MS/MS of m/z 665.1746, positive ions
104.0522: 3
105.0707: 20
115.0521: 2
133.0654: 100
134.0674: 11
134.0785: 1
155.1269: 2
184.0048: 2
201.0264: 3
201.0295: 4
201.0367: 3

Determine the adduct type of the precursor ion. [2M+H]+. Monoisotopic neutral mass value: 332.0831. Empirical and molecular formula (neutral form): C16H16N2O4S. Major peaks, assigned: 133.0654 C9H9O+, 105.0707 C8H9+. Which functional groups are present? amide; sulfonamide; benzene ring. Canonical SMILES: NS(=O)(=O)c1ccc(C(=O)NC2CCOc3ccccc32)cc1. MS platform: Bruker timsTOF Pro 2. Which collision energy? 60 eV. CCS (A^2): 252.1.
